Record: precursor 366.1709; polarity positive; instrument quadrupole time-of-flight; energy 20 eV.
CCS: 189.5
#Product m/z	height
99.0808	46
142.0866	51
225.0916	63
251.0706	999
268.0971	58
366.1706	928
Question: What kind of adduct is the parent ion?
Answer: [M+H]+
Question: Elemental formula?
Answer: C22H23NO4
Question: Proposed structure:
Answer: COc1ccc2c(-c3ccccc3)c(C(=O)NC(C)C3CCCO3)oc2c1
